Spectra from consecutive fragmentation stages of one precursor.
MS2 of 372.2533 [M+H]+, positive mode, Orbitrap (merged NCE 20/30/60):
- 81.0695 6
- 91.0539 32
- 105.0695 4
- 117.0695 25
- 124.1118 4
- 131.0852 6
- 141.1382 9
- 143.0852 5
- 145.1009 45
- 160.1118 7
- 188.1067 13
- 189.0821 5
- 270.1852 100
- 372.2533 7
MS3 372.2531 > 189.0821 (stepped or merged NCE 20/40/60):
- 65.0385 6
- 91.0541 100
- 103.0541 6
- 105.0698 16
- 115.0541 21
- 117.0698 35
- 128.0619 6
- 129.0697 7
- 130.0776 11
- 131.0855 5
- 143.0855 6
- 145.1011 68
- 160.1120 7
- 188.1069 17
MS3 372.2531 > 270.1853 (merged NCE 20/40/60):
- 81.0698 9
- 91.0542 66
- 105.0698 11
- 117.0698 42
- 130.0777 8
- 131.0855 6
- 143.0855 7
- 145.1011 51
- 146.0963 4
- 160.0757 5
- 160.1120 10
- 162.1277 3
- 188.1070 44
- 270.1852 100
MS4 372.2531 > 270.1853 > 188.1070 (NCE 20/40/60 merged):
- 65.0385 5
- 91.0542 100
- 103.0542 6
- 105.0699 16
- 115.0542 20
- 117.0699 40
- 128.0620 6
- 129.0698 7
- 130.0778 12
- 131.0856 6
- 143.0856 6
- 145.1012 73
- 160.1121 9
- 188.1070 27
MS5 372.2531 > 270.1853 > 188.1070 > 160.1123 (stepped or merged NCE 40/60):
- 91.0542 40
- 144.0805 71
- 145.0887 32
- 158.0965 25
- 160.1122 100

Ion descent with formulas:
C23H34NO3+ -(C5H10O2)-> C18H24NO+ -(C6H10)-> C12H14NO+ -(CO)-> C11H14N+
Assigned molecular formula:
C23H33NO3
Structural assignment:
O=C(C1CCC(OCC2CCCO2)CC1)N1CCC(c2ccccc2)CC1
